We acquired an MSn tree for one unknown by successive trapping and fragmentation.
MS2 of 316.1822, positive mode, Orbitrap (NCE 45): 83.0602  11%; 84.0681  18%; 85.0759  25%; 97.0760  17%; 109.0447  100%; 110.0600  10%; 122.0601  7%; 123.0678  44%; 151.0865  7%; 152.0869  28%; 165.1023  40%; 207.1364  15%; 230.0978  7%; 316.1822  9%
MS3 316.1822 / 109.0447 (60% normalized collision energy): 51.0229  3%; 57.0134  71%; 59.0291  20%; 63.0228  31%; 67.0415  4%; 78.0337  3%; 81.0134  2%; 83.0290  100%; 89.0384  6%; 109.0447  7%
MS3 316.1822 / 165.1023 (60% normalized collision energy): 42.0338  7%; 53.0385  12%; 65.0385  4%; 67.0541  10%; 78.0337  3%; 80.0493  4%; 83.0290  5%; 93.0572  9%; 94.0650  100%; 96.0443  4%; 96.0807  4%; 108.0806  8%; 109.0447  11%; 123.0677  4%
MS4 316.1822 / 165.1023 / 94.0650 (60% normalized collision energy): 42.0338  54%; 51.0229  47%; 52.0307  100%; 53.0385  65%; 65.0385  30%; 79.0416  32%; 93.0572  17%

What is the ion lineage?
C18H23FN3O+, minus C11H17N3O gives C7H6F+
C18H23FN3O+, minus C9H10FN gives C9H13N2O+, minus C3H5NO gives C6H8N+
Precursor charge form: [M+H]+
Empirical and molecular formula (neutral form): C18H22FN3O
SMILES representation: Cn1ccc(CN2CCN(Cc3cccc(F)c3)CC2)cc1=O
